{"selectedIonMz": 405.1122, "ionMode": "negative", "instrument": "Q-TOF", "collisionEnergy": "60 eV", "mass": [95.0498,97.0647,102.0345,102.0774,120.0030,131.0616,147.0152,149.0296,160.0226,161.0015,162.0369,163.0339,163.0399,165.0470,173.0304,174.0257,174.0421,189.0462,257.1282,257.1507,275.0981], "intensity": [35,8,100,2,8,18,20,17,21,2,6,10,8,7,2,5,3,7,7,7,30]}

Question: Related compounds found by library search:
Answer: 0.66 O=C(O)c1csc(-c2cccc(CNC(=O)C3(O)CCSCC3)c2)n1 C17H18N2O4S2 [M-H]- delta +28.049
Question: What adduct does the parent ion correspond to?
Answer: [M+HCOO]-
Question: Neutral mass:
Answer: 360.1144
Question: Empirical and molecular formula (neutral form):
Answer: C18H20N2O4S
Question: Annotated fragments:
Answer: 162.0369 C9H8NS-, 160.0226 C9H6NS-, 102.0345 C7H4N-, 97.0647 C6H9O-, 95.0498 C6H7O-
Question: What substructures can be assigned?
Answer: carboxylic acid; amide; alcohol; benzene ring; thiazole
Question: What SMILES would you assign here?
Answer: c1ccc(CNC(=O)C2(O)CCCCC2)cc1-c1nc(C(=O)O)cs1
